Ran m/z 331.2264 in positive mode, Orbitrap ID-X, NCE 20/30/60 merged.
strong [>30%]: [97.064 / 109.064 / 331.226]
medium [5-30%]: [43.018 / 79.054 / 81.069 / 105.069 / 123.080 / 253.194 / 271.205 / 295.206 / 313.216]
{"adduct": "[M+H]+", "formula": "C21H30O3", "name": "hydroxyprogesterone", "smiles": "CC(=O)C1(O)CCC2C3CCC4=CC(=O)CCC4(C)C3CCC21C"}
